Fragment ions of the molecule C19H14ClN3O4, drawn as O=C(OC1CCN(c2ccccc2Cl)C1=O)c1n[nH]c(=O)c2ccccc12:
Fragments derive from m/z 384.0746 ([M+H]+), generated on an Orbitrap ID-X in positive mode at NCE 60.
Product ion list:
81.0333:8 90.0337:49[C6H4N+] 117.0445:57[C7H5N2+] 130.0650:5[C9H8N+] 131.0728:3[C9H9N+] 135.0551:4 138.0103:9[C7H5ClN+] 145.0394:100[C8H5N2O+] 146.0234:7[C8H4NO2+] 163.0500:35[C8H7N2O2+] 191.0449:12[C9H7N2O3+] 194.0366:5[C10H9ClNO+]
